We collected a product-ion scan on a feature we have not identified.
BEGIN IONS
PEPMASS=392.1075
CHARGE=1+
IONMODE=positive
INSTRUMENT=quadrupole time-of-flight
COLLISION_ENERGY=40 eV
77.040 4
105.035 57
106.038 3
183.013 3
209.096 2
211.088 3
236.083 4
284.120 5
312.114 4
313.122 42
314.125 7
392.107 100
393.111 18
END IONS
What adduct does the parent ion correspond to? [M+H]+
Formula: C21H17N3O3S
Elucidated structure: CS(=O)(=O)c1cccc(C(=O)Nc2cccc(-c3nc4ccccc4[nH]3)c2)c1
